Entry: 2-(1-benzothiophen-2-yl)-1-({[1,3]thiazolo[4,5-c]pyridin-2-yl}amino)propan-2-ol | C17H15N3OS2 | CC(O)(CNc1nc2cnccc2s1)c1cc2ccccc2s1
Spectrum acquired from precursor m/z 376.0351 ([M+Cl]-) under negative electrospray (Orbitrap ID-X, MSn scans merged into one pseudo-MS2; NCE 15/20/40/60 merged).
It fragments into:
[206.0390,100] [C9H8N3OS-] [340.0575,38] [C17H14N3OS2-] [135.0018,19] [C6H3N2S-] [149.0051,13] [C6H3N3S-] [133.0112,10] [C8H5S-] [57.9756,3]
